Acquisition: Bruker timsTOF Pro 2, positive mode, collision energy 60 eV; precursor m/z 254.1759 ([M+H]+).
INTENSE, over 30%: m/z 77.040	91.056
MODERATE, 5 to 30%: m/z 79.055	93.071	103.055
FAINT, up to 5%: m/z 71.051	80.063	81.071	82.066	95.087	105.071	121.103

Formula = C14H23NO3
Smiles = O=C(C1CCOC1)N1CCC12CCC(CO)CC2
